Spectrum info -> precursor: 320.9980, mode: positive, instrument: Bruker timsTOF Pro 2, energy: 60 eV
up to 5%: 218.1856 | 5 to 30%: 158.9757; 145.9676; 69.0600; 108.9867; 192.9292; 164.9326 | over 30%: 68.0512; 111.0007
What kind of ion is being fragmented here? [M+H]+. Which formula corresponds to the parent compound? C10H10Cl2N4O2S. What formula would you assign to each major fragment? 192.9292 C6H3Cl2OS+, 164.9326 C5H3Cl2S+, 145.9676 C6H4Cl2+. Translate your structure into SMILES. CC(c1nnnn1C)S(=O)(=O)c1ccc(Cl)c(Cl)c1.
